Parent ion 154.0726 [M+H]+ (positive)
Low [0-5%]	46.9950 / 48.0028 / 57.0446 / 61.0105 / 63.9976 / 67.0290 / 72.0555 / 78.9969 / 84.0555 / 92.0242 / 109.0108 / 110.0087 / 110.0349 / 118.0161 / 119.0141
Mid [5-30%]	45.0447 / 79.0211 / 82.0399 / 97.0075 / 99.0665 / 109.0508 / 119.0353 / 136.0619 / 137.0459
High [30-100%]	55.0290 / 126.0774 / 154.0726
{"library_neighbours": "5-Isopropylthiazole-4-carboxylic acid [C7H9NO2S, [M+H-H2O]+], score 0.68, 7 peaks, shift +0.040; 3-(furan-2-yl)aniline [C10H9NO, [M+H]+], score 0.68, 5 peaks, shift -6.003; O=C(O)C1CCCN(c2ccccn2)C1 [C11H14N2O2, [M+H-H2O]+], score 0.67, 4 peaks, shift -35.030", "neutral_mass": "153.0651", "formula": "C5H7N5O", "fragments": "137.0459 C5H5N4O+, 136.0619 C5H6N5+, 126.0774 C4H8N5+, 119.0353 C5H3N4+, 109.0508 C4H5N4+, 92.0242 C4H2N3+", "neutral_losses": "H3N (ammonia) to 137.0459, H2O (water) to 136.0619, CO (carbon monoxide) to 126.0774, CH3NO (formamide (or NH3 + CO)) to 109.0508", "smiles": "c1(N)ncnc(N)c1NC=O", "name": "FAPy-adenine", "instrument": "Orbitrap ID-X", "collision_energy": "merged NCE 20/30/60"}
